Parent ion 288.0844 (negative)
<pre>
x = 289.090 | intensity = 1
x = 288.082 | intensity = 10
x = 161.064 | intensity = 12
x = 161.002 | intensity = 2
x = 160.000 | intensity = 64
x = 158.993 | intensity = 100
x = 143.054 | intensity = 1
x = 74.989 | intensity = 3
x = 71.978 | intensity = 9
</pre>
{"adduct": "[M-H]-", "candidate_formulas": "C11H19N3O2S2 (-0.7 ppm), C11H14ClF2N5 (+3.8 ppm), C19H12FNO (+4.8 ppm), C10H16ClN5O3 (-8.6 ppm); 39 CHNOPSFCl formulas within 10 ppm", "formula": "C11H19N3O2S2", "smiles": "CCNc1nnc(SCC(O)CC2(O)CCC2)s1", "name": "1-(3-{[5-(ethylamino)-1,3,4-thiadiazol-2-yl]sulfanyl}-2-hydroxypropyl)cyclobutan-1-ol", "instrument": "Bruker timsTOF Pro 2", "collision_energy": "20/40/60 eV combined", "ccs": "183.9"}
